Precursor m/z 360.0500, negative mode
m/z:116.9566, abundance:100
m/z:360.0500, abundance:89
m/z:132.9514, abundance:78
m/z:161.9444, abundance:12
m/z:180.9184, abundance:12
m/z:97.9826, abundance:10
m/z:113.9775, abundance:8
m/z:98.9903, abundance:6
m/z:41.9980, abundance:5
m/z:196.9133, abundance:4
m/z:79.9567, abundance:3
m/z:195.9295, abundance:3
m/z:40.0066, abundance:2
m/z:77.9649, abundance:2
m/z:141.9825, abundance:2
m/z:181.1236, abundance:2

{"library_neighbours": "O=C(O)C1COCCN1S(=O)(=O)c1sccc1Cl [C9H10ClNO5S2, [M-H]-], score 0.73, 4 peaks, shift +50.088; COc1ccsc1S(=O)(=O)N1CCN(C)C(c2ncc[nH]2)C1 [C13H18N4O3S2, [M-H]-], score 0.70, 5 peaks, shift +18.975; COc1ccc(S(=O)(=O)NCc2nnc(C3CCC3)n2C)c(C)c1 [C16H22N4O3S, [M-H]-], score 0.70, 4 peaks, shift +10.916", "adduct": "[M-H]-", "neutral_mass": "361.0573", "formula": "C15H20ClNO3S2", "fragments": "180.9184 C4H2ClO2S2-; 116.9566 C4H2ClS-; 79.9567 O3S-; 41.9980 CNO-", "diagnostic_ions": "41.9980 = cyanate", "smiles": "c1(Cl)ccsc1S(=O)(=O)NC(=O)C1CCC2CCCCC2C1", "instrument": "Orbitrap ID-X", "collision_energy": "NCE 45"}
